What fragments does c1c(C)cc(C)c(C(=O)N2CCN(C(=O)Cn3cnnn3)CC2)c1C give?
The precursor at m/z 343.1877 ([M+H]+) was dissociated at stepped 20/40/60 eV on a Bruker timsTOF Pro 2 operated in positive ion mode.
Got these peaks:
{77.0390, 20} C6H5+,{91.0547, 147},
{103.0551, 28} C8H7+,{104.0624, 27} C8H8+,
{117.0704, 46} C9H9+,{119.0861, 432} C9H11+,
{147.0810, 1000} C10H11O+,{343.1891, 21} C17H23N6O2+
Ion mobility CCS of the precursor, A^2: 182.4
